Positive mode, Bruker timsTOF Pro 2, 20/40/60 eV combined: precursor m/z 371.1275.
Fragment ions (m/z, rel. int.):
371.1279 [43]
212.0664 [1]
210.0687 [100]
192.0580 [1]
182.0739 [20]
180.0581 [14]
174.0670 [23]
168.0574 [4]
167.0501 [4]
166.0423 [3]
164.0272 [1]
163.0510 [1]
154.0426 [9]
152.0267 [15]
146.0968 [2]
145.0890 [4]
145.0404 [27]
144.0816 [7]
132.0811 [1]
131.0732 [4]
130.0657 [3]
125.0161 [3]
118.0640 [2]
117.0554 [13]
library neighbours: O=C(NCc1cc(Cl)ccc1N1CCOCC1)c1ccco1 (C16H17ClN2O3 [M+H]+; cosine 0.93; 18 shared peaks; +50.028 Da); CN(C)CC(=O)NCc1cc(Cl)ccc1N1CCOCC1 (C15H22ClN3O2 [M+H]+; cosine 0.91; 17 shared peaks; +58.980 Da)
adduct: [M+H]+
formula: C19H19ClN4O2
groups: amide, aniline nitrogen, benzene ring, pyridine, morpholine, imidazole, aryl chloride
smiles: O=C(NCc1cc(Cl)ccc1N1CCOCC1)c1cn2ccccc2n1
